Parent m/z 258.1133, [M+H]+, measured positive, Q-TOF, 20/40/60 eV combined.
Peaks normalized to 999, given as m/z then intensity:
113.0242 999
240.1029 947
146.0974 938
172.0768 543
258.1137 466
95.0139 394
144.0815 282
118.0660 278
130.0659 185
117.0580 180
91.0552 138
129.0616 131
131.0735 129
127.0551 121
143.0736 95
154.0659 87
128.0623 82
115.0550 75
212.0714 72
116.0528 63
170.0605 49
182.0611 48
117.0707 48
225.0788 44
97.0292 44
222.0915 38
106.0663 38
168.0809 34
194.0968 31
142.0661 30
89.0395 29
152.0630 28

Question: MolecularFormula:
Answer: C15H15NO3
Question: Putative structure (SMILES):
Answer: OC(=O)C1(C(=O)N2CC3(CC3)c3ccccc32)CC1
